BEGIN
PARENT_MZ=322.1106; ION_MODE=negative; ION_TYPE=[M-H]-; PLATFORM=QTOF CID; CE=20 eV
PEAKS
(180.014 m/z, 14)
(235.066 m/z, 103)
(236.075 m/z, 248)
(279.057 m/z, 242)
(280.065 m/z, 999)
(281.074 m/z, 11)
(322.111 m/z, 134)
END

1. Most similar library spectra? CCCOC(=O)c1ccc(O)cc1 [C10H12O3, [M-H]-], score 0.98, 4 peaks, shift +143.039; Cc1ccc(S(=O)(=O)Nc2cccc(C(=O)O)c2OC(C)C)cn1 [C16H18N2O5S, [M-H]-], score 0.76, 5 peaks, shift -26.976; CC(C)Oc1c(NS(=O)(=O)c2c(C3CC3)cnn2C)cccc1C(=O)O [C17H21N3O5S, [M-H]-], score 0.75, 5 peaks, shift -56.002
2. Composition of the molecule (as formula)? C16H21NO4S
3. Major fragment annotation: 280.065 C13H14NO4S-, 279.057 C13H13NO4S-, 236.075 C12H14NO2S-, 235.066 C12H13NO2S-
4. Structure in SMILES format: C(=O)(c1ccc(S(=O)C(C)C)cc1)N1CCC(C)(C(=O)O)C1
